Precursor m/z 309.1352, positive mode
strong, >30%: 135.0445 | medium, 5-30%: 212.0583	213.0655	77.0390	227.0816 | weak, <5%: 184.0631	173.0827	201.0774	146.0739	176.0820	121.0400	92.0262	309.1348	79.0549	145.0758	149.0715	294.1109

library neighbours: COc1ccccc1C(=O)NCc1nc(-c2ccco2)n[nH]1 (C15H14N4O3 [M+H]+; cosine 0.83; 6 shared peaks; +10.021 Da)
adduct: [M+H]+
formula: C17H16N4O2
fragments: 213.0655 C12H9N2O2+, 212.0583 C12H8N2O2+, 135.0445 C8H7O2+
diagnostic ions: 135.0445 = methylenedioxybenzyl or methoxybenzoyl, 77.0390 = phenyl
rdbe: 12
smiles: COc1ccccc1C(=O)Nc1cnccc1-n1cc(C)cn1
instrument: Bruker timsTOF Pro 2
collision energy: 40 eV
ccs: 173.1
